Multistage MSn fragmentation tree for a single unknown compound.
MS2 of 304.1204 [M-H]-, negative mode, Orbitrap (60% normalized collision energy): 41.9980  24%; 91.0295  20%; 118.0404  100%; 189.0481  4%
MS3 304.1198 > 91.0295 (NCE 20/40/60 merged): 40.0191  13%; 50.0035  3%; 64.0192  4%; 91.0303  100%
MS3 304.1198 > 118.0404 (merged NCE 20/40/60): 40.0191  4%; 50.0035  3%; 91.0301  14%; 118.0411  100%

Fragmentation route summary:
C17H14N5O- -(C11H10N2O)-> C6H4N3-
Formula	C17H15N5O
Smiles	O=C(NCCc1c[nH]c2ccccc12)c1ccc2nccn2n1
Name	N-[2-(1H-indol-3-yl)ethyl]imidazo[1,2-b]pyridazine-6-carboxamide
